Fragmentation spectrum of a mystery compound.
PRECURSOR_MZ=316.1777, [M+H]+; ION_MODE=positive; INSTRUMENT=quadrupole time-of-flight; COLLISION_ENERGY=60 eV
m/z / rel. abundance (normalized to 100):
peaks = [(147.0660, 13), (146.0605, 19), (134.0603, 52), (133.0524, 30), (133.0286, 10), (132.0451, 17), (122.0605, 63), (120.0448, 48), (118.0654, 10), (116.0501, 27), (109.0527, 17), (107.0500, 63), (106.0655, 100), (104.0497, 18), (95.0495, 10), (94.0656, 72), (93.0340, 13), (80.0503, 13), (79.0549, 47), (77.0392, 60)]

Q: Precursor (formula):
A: C16H22N5O2+
Q: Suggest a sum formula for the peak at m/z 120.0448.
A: C7H6NO+
Q: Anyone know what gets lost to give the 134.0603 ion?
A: C8H14N4O
Q: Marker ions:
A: 77.0392 = phenyl
Q: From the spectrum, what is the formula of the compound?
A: C16H21N5O2
Q: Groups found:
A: amide, benzene ring
Q: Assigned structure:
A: CCC1CN(C(=O)Cn2nnnc2C(C)C)c2ccccc2O1
